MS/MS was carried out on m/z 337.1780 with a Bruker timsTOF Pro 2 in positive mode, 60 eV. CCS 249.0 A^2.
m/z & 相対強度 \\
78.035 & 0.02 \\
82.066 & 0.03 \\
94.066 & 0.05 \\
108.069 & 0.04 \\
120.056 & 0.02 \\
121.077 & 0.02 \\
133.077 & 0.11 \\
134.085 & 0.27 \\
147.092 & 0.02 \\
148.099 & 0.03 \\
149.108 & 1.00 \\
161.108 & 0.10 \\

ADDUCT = [M+H]+
NEUTRAL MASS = 336.1699
PRECURSOR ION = C18H21N6O+
FRAGMENTS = 149.108 C9H13N2+; 134.085 C8H10N2+; 133.077 C8H9N2+
FORMULA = C18H20N6O
RDBE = 12
GROUPS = tertiary amine; pyridine; imidazole
NAME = 2-[5-({2-cyclopropyl-1-methyl-1H,4H,5H,6H,7H-imidazo[4,5-c]pyridin-5-yl}methyl)-1,2,4-oxadiazol-3-yl]pyridine
SMILES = Cn1c(C2CC2)nc2c1CCN(Cc1nc(-c3ccccn3)no1)C2
